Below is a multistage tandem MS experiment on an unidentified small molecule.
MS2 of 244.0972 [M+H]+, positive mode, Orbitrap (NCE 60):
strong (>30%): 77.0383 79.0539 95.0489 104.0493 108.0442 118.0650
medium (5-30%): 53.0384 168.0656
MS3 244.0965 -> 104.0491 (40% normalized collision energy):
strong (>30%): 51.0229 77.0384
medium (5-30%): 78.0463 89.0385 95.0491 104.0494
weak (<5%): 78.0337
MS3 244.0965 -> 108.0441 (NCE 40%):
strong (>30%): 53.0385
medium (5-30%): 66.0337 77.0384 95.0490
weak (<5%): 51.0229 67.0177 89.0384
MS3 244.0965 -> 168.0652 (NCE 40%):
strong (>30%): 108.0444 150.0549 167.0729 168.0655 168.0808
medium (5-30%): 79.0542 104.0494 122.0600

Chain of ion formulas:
C14H14NO3+ -(C7H8O3)-> C7H6N+
C14H14NO3+ -(C8H8O2)-> C6H6NO+
C14H14NO3+ -(C6H4)-> C8H10NO3+
1. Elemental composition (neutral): C14H13NO3
2. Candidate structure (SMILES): Cc1cc(=O)n(-c2ccccc2)c(C)c1C(=O)O
